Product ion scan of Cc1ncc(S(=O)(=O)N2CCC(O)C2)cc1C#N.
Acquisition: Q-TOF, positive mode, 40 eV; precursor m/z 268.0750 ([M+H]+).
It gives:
<peaks>
135.056  0.208
134.048  0.095
119.061  1.000
118.053  0.911
117.046  0.080
107.061  0.328
106.053  0.101
105.045  0.073
103.029  0.033
92.050  0.149
91.042  0.116
86.061  0.483
80.050  0.036
78.035  0.108
68.050  0.160
65.039  0.030
</peaks>
